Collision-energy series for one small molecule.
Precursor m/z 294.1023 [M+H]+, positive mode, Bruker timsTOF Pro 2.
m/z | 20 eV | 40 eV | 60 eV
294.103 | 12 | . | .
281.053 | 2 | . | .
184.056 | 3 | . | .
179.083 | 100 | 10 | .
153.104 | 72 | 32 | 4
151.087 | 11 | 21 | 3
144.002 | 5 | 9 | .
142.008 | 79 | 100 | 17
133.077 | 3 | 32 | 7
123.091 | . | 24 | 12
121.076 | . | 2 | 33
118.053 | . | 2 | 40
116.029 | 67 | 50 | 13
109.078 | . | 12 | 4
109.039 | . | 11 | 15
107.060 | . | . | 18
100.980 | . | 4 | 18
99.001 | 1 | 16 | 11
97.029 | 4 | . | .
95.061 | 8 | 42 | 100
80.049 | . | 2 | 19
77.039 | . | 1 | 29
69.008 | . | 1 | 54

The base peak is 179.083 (C9H11N2O2+) when the collision energy is low and 95.061 (C5H7N2+) when it is high.
Question: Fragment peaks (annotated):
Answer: 179.083 C9H11N2O2+; 153.104 C8H13N2O+; 151.087 C8H11N2O+; 142.008 C4H4N3OS+; 133.077 C8H9N2+; 123.091 C7H11N2+; 121.076 C7H9N2+; 118.053 C7H6N2+
Question: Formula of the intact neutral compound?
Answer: C12H15N5O2S
Question: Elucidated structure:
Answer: Cc1nnc(NC(=O)C2CCOC2c2cnn(C)c2)s1
